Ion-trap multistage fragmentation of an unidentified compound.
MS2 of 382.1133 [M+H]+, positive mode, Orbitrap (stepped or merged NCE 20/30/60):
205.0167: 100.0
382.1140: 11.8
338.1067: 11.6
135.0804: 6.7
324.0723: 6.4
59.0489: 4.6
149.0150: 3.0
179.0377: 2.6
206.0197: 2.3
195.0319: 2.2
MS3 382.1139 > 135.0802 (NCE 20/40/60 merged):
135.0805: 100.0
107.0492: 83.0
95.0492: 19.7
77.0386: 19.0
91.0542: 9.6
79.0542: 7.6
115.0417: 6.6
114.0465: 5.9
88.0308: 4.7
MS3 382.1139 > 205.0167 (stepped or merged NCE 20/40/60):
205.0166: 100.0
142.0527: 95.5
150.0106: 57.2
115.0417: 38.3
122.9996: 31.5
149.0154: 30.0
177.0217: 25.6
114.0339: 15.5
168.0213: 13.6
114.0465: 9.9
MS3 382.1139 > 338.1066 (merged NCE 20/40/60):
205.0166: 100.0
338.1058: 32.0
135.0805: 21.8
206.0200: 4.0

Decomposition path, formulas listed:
C19H18BClN3O3+ -(C10H7BClN3O2)-> C9H11O+
C19H18BClN3O3+ -(C9H12BNO2)-> C10H6ClN2O+
C19H18BClN3O3+ -(BHO2)-> C19H17ClN3O+
1. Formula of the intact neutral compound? C19H17BClN3O3
2. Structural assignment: CC1(C)OB(O)c2cc(NC(=O)c3ccc(-n4cccn4)cc3Cl)ccc21
